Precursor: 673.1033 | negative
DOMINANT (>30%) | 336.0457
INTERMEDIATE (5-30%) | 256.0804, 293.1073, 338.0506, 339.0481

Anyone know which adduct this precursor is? [2M-H]-. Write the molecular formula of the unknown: C16H16ClNO3S. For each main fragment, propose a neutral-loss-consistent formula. 256.0804 C15H14NOS-. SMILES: CN(Cc1ccc(Cl)s1)C(=O)CCc1ccc(C(=O)O)cc1. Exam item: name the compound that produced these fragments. 4-(2-{[(5-chlorothiophen-2-yl)methyl](methyl)carbamoyl}ethyl)benzoic acid. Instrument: Bruker timsTOF Pro 2. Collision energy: 40 eV. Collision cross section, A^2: 244.8.
